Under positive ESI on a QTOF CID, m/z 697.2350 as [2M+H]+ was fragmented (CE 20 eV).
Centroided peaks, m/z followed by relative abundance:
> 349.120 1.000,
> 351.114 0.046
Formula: C17H20N2O4S
Rdbe: 9
